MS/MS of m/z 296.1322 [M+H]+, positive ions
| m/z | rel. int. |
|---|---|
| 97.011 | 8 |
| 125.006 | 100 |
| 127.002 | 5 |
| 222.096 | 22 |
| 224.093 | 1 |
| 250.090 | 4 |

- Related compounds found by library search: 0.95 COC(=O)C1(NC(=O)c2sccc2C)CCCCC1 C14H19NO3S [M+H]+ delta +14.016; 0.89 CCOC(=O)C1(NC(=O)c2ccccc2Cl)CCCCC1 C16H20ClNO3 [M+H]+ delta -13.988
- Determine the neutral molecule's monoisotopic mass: 295.1242
- State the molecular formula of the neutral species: C15H21NO3S
- In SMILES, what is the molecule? CCOC(=O)C1(NC(=O)c2sccc2C)CCCCC1
- MS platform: Bruker timsTOF Pro 2
- CE: stepped 20/40/60 eV
- Collision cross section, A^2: 164.8
